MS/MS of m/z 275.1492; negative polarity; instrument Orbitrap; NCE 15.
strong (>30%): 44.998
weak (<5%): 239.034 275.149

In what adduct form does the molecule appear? [M+HCOO]-
Candidate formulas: C13H23FS (+2.4 ppm), C12H22O4 (-3.5 ppm)
Anyone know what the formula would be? C12H22O4
Give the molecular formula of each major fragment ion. 44.998 CHO2-
Inferred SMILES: CC(C)CCCC(O)C1C(=O)OCC1CO
Identity: Virginiae butanolide A
